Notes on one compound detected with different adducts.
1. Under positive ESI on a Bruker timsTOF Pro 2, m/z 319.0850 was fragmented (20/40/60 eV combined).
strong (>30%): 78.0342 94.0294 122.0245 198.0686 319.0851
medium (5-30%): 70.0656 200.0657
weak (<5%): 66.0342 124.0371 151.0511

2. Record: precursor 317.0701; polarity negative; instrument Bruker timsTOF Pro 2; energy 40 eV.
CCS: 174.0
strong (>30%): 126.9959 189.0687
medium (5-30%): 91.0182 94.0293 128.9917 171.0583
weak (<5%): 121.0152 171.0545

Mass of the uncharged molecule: 318.0777 from 319.0850 as [M+H]+, 318.0774 from 317.0701 as [M-H]-.
FORMULA	C16H15ClN2O3
FRAGMENTS	from the [M+H]+ precursor, 198.0686 C10H13ClNO+; 122.0245 C6H4NO2+; 94.0294 C5H4NO+; 78.0342 C5H4N+; 70.0656 C4H8N+
SMILES	O=C(c1ccncc1O)N1CCC(Oc2cccc(Cl)c2)C1
